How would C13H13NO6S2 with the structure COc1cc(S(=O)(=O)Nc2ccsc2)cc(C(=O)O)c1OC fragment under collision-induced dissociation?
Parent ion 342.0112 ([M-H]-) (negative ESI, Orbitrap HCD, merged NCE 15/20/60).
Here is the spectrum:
+++ [>30%]: [98.006 [C4H4NS-] 268.010 [C11H10NO3S2-]]
++ [5-30%]: [149.006 155.037 188.017 298.021 [C12H12NO4S2-] 342.011 [C13H12NO6S2-]]
+ [<5%]: [83.991]
